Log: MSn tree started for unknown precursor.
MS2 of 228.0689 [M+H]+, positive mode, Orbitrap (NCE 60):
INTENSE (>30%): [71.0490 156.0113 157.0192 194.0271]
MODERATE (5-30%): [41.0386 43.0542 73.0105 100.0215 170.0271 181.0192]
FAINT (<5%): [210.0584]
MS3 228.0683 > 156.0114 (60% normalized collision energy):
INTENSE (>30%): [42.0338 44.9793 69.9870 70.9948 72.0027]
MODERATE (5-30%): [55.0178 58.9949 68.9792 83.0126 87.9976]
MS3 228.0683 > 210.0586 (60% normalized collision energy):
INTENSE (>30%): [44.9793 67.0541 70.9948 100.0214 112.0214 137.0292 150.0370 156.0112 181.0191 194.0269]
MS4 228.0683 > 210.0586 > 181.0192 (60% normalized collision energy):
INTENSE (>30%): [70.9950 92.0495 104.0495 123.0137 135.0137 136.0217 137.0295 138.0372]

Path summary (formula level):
C10H14NO3S+ -(C4H8O)-> C6H6NO2S+
C10H14NO3S+ -(H2O)-> C10H12NO2S+ -(C2H5)-> C8H7NO2S+
Molecular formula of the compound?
C10H13NO3S
Structural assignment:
Cc1nc(C2CCCOC2)sc1C(=O)O
